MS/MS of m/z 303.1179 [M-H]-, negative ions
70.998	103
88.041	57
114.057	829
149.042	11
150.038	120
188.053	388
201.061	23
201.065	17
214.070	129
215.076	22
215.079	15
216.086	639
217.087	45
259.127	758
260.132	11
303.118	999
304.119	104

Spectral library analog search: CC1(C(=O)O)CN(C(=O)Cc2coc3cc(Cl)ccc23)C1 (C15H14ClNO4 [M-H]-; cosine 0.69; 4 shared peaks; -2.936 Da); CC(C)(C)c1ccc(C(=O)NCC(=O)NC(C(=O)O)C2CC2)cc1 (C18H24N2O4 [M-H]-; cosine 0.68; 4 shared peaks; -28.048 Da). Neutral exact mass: 304.1245. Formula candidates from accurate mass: C9H20N8S2 (-0.2 ppm), C16H20N2O2S (+2.1 ppm), C8H16F4N6O2 (-6.3 ppm), C18H21ClO2 (+7.1 ppm), C13H24N2O2S2 (-9.0 ppm); 43 CHNOPSFCl formulas within 10 ppm. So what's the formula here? C16H20N2O2S. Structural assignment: C(C)(c1sc(-c2ccc(C)cc2)nc1C)N(C)CC(=O)O. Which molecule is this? 2-[methyl({1-[4-methyl-2-(4-methylphenyl)-1,3-thiazol-5-yl]ethyl})amino]acetic acid. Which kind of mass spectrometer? Bruker timsTOF Pro 2. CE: 20 eV. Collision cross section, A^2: 185.7.
